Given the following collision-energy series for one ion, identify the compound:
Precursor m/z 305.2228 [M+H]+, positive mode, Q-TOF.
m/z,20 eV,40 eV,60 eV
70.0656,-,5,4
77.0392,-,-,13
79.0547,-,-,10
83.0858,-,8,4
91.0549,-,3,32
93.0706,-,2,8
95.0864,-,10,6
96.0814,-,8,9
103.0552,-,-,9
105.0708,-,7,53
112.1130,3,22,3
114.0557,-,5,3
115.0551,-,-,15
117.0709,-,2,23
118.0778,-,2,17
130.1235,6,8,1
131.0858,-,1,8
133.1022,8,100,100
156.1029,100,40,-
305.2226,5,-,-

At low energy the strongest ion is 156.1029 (C8H14NO2+), but at high energy 133.1022 (C10H13+) outgrows it.
Question: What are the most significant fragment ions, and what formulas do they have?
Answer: 156.1029 C8H14NO2+; 133.1022 C10H13+; 118.0778 C9H10+; 117.0709 C9H9+; 115.0551 C9H7+; 112.1130 C7H14N+; 105.0708 C8H9+; 91.0549 C7H7+
Question: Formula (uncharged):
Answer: C18H28N2O2
Question: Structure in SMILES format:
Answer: N1(C(=O)NCc2c(C)cc(C)cc2C)CCC(C)(CO)CC1
Question: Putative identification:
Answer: 4-(hydroxymethyl)-4-methyl-N-[(2,4,6-trimethylphenyl)methyl]piperidine-1-carboxamide
